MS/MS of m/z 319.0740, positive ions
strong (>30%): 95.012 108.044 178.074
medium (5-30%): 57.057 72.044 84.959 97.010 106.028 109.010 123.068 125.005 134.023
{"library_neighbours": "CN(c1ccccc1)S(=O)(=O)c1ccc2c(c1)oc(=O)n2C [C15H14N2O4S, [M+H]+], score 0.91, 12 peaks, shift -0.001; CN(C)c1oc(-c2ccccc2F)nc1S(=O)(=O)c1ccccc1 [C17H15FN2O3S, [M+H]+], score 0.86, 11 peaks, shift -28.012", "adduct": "[M+H]+", "formula": "C15H14N2O4S", "precursor_ion": "C15H15N2O4S+", "fragments": "178.074 C9H10N2O2+, 134.023 C7H4NO2+, 125.005 C6H5OS+, 108.044 C6H6NO+, 106.028 C6H4NO+, 97.010 C5H5S+", "rdbe": "10", "smiles": "CN(C)c1oc(-c2ccco2)nc1S(=O)(=O)c1ccccc1", "instrument": "Orbitrap ID-X", "collision_energy": "NCE 60%"}
